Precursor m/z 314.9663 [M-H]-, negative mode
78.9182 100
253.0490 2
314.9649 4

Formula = C15H9BrO3
Fragments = 78.9182 Br-
Groups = ketone; phenol; benzene ring; furan; aryl bromide
Smiles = C(=O)(c1ccc(Br)cc1)c1coc2ccc(O)cc12
Instrument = Orbitrap ID-X
Collision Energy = NCE 45
